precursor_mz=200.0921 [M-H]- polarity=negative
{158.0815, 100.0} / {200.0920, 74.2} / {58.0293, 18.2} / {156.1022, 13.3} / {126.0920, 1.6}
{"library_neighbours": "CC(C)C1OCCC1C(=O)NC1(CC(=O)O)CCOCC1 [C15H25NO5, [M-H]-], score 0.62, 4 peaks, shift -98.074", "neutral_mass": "201.1001", "formula": "C9H15NO4", "fragments": "158.0815 C7H12NO3-, 156.1022 C8H14NO2-, 58.0293 C2H4NO-", "neutral_losses": "C2H2O (ketene) to 158.0815; CO2 (carbon dioxide) to 156.1022", "smiles": "OC(=O)C(NC(C)=O)C1CCOCC1", "instrument": "Orbitrap ID-X", "collision_energy": "NCE 20%"}
